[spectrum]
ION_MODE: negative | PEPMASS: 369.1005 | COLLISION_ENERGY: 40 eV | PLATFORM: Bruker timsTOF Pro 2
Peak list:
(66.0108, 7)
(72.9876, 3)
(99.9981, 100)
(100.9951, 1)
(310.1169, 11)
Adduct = [M-H]-
Neutral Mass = 370.1075
Formula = C16H17F3N4OS
Precursor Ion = C16H16F3N4OS-
Fragments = 99.9981 C2H2N3S-
Smiles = O=C(NCC1(c2cccc(C(F)(F)F)c2)CCCC1)Nc1nncs1
